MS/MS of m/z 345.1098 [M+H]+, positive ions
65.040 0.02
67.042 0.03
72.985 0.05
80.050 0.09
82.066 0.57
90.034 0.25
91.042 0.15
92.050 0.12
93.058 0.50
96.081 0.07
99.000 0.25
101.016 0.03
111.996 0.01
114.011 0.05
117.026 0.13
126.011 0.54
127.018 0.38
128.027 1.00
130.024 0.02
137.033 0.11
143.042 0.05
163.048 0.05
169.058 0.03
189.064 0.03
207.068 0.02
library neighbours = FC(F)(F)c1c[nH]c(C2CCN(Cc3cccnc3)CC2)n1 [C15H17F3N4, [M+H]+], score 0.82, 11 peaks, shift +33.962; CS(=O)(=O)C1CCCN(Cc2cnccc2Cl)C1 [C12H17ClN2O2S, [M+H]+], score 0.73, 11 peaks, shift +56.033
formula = C15H16ClF3N4
fragments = 128.027 C6H7ClN+; 126.011 C6H5ClN+; 82.066 C5H8N+
smiles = FC(F)(F)c1cnc(C2CCN(Cc3cncc(Cl)c3)CC2)[nH]1
instrument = Bruker timsTOF Pro 2
collision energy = 60 eV
ccs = 173.8
